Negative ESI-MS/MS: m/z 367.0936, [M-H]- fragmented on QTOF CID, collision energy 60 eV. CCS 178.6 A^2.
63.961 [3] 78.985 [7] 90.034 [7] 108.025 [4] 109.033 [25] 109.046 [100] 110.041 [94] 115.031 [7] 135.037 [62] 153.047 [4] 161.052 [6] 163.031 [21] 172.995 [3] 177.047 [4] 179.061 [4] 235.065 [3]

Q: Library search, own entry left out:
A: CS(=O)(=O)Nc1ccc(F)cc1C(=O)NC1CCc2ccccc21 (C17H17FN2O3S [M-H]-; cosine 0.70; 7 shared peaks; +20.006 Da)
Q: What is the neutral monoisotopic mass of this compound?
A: 368.1006
Q: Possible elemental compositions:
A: C17H18F2N2O3S (+0.7 ppm), C12H21N2O9P (+6.5 ppm), C13H14F2N8OS (+8.0 ppm); 137 CHNOPSFCl formulas within 10 ppm
Q: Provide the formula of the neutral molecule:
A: C17H18F2N2O3S
Q: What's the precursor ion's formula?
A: C17H17F2N2O3S-
Q: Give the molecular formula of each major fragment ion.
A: 177.047 C9H6FN2O-; 161.052 C9H6FN2-; 153.047 C7H6FN2O-; 135.037 C7H4FN2-; 110.041 C6H5FN-; 109.046 C7H6F-; 90.034 C6H4N-; 78.985 CH3O2S-
Q: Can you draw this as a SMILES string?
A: c1(F)ccccc1CC(C)NC(=O)c1cc(F)ccc1NS(C)(=O)=O
